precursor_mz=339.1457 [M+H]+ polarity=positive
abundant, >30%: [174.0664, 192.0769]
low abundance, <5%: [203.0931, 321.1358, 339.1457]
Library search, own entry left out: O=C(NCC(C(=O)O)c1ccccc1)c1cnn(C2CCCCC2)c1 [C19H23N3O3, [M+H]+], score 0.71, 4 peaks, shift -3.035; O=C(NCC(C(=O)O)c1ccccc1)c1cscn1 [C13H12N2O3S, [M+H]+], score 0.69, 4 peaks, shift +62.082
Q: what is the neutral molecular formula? C18H18N4O3
Which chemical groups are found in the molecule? carboxylic acid; amide; benzene ring; pyrazole; pyrimidine
Any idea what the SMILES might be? c1ccccc1C(CNC(=O)c1cnn2c(C)cc(C)nc12)C(=O)O
Which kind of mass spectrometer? Orbitrap ID-X
Energy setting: NCE 20
